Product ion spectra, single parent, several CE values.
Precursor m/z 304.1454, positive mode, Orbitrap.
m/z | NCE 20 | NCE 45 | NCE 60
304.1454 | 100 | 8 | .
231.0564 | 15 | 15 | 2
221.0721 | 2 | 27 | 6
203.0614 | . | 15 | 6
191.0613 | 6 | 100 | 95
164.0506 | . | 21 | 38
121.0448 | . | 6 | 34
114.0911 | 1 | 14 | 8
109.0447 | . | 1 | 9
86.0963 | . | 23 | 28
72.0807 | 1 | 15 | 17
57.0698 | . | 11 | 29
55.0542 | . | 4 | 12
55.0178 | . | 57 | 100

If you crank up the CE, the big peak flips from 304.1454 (C16H19FN3O2+) to 55.0178 (C3H3O+).
Adduct	[M+H]+
Formula	C16H18FN3O2
Smiles	CC(C)CNC(=O)Cn1cnc(-c2ccc(F)cc2)cc1=O
